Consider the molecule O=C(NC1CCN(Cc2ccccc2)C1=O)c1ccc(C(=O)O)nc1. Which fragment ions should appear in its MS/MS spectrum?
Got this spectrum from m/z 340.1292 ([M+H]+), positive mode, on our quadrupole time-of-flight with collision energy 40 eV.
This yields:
+++ (over 30%): 91.055,182.061,211.087,237.103 | ++ (5 to 30%): 127.055,150.019,154.066,166.066,196.076,222.080,249.102,294.125 | + (up to 5%): 78.034,106.029,168.082,223.086
CCS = 190.1
